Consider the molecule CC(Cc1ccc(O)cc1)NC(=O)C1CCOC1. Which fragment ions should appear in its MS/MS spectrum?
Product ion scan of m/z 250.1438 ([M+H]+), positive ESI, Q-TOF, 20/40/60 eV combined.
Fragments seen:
strong (>30%): 107.050 135.081
medium (5-30%): 77.040 250.145
weak (<5%): 152.108 79.055 99.044 91.055
Ion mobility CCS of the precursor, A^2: 156.2
